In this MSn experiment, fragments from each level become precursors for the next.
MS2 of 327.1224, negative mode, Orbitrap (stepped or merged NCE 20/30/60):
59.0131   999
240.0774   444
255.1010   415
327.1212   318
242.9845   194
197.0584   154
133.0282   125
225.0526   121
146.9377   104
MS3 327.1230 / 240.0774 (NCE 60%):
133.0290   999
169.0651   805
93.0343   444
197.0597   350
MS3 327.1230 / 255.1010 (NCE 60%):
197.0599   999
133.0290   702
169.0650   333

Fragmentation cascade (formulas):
C19H19O5-, minus C4H7O2 gives C15H12O3-
C19H19O5-, minus C3H4O2 gives C16H15O3-
PRECURSOR_TYPE: [M-H]-. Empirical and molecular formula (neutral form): C19H20O5. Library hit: 4,5-bis(2-methoxyphenyl)-5-oxopentanoic acid. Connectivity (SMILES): COc1ccccc1C(=O)C(CCC(=O)O)c1ccccc1OC.
